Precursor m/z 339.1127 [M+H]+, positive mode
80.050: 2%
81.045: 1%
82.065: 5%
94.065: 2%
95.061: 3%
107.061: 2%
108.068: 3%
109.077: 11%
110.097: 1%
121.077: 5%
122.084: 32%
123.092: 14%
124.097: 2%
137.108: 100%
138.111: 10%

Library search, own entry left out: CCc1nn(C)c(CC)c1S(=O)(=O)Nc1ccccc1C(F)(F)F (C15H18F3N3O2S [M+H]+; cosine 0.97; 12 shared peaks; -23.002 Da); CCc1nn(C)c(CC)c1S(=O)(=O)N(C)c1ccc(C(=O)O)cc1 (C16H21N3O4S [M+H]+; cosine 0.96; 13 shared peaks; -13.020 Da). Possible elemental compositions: C14H24ClFN2S2 (+0.2 ppm), C14H18N4O4S (+1.6 ppm), C20H13F3N2 (+6.9 ppm), C12H17F3N4O2S (+8.8 ppm); 82 CHNOPSFCl formulas within 10 ppm. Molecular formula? C14H18N4O4S. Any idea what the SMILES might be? CCc1nn(C)c(CC)c1S(=O)(=O)Nc1ccc([N+](=O)[O-])cc1. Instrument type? Bruker timsTOF Pro 2. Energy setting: 60 eV. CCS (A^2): 179.1.
